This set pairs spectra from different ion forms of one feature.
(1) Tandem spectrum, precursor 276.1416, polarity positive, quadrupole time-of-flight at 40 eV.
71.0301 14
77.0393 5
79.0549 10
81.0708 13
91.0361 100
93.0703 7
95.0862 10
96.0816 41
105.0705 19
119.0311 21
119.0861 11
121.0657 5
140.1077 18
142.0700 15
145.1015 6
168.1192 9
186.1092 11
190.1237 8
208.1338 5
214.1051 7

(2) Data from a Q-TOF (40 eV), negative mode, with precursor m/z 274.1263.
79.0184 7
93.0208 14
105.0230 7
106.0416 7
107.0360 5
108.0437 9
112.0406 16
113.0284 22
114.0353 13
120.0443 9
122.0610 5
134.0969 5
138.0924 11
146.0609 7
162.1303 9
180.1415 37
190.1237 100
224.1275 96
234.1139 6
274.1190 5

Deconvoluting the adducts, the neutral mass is 275.1343 from 276.1416 as [M+H]+; 275.1336 from 274.1263 as [M-H]-.
formula	C13H19F2NO3
fragments	from the [M+H]+ precursor, 140.1077 C8H14NO+, 119.0311 C5H5F2O+, 96.0816 C6H10N+, 91.0361 C4H5F2+, 71.0301 C4H4F+
smiles	CC1(C(=O)N2CCCC(CCC(=O)O)C2)CC1(F)F
